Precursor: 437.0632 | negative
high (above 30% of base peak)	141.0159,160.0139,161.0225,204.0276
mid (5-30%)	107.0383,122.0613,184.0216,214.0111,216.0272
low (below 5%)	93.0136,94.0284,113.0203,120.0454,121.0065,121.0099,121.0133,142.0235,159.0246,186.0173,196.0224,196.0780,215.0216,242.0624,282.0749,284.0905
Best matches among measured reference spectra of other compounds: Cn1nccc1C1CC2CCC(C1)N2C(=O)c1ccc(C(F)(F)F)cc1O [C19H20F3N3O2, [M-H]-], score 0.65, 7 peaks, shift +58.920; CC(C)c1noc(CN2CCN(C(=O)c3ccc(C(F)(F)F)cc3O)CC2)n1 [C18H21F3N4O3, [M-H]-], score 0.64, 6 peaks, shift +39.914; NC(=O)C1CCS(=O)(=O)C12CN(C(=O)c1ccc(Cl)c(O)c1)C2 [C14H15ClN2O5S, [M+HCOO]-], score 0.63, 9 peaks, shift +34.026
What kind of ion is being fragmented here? [M+HCOO]-
Possible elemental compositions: C15H15F3N2O5S (-1.0 ppm), C20H12F4O4 (-5.5 ppm), C18H15ClF2N4S (-6.1 ppm), C13H17FN4O5S2 (+6.5 ppm); 217 CHNOPSFCl formulas within 10 ppm
Give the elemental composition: C15H15F3N2O5S
MS2 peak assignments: 282.0749 C14H11F3NO2-; 204.0276 C8H5F3NO2-; 184.0216 C8H4F2NO2-; 161.0225 C7H4F3O-; 141.0159 C7H3F2O-; 122.0613 C7H8NO-; 120.0454 C7H6NO-
Canonical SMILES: NC(=O)C1CCS(=O)(=O)C12CN(C(=O)c1ccc(C(F)(F)F)c(O)c1)C2
Instrument: Bruker timsTOF Pro 2
Collision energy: 60 eV
Collision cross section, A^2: 187.7
